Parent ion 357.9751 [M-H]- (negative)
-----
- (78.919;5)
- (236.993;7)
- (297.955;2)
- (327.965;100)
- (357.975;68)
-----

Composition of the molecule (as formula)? C13H14BrNO4S
Which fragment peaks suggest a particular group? 78.919 = bromide
Which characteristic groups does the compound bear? sulfonamide; benzene ring; aryl bromide
Best-matching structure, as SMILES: Brc1cc2c(c(S(=O)(=O)NC3C4COCC43)c1)OCC2
Molecule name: 5-bromo-N-[(1R,5S,6R)-3-oxabicyclo[3.1.0]hexan-6-yl]-2,3-dihydro-1-benzofuran-7-sulfonamide
Instrument: Bruker timsTOF Pro 2
Collision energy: 20 eV
CCS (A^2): 171.1
